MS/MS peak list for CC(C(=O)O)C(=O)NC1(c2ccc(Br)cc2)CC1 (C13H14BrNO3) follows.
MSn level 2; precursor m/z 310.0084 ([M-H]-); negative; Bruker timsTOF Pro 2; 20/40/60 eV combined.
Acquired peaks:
strong (>30%): 78.918
medium (5-30%): 118.031 236.980
weak (<5%): 186.091
